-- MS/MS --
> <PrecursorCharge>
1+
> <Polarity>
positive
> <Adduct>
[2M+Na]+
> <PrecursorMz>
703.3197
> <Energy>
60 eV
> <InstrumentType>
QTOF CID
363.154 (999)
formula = C17H20N6O2
